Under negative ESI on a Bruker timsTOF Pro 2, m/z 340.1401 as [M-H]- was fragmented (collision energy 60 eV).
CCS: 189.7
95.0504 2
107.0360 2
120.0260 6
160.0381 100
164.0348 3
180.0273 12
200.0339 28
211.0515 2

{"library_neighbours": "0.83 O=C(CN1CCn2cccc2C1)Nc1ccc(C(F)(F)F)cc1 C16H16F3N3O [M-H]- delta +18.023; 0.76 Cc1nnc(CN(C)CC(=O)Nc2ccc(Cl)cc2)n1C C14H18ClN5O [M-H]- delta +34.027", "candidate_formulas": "C14H23ClF3N3O (-2.3 ppm), C15H18F3N5O (+3.0 ppm), C15H21F2N5S (-3.5 ppm); 42 CHNOPSFCl formulas within 10 ppm", "formula": "C15H18F3N5O", "fragments": "200.0339 C9H5F3NO-; 180.0273 C9H4F2NO-; 160.0381 C7H5F3N-; 120.0260 C7H3FN-", "groups": "amide; tertiary amine; benzene ring; trifluoromethyl", "smiles": "Cc1nnc(CN(C)CC(=O)Nc2cccc(C(F)(F)F)c2)n1C", "name": "2-{[(4,5-dimethyl-4H-1,2,4-triazol-3-yl)methyl](methyl)amino}-N-[3-(trifluoromethyl)phenyl]acetamide"}
